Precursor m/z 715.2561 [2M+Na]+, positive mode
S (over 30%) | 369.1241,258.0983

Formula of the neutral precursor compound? C18H19FN2O4. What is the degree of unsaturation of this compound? 10. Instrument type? Bruker timsTOF Pro 2. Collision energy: 20/40/60 eV combined. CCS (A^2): 259.5.
